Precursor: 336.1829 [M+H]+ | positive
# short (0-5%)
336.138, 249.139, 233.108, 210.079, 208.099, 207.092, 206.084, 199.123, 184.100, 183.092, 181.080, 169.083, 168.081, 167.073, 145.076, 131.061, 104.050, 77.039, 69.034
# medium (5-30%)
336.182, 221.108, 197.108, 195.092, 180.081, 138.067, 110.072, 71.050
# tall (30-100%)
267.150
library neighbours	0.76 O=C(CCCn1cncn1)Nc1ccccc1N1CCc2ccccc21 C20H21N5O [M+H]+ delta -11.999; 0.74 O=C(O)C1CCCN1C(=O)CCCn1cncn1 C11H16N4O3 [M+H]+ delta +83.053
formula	C19H21N5O
smiles	CN(c1ccccc1)c1ccccc1NC(=O)CCCn1cncn1
instrument	Bruker timsTOF Pro 2
collision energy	20/40/60 eV combined
